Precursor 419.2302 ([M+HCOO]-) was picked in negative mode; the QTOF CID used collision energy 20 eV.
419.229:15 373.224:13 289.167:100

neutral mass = 374.2318
formula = C20H30N4O3
smiles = Cn1cncc1C1CN(C(=O)CC2(O)CCCC2)CC1CNC(=O)C1CC1
